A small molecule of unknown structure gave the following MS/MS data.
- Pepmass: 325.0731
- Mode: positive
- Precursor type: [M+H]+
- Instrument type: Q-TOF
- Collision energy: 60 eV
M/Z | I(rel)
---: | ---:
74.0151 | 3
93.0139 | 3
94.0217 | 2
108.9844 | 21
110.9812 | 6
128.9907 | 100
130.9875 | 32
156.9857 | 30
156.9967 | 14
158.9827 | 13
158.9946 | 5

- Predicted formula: C13H13ClF4N2O
- Deduced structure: NC1CCC(C(F)(F)F)N(C(=O)c2cccc(F)c2Cl)C1
